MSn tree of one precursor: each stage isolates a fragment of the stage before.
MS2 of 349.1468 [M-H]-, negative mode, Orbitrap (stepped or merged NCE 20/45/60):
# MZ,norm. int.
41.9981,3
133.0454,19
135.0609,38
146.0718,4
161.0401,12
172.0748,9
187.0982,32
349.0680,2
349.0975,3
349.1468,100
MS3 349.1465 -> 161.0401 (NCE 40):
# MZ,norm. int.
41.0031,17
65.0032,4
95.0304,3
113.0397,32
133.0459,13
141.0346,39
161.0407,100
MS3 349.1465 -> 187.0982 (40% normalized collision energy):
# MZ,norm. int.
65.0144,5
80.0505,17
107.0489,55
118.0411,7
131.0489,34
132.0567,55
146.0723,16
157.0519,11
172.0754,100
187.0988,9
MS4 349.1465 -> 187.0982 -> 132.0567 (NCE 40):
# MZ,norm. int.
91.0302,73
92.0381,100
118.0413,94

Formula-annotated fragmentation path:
C20H18FN4O- -(C10H7FO)-> C10H11N4- -(C3H5N)-> C7H6N3-
Formula: C20H19FN4O
Smiles: Cc1cc(C)n(-c2ccc(NC(=O)C3CC3c3ccc(F)cc3)cn2)n1
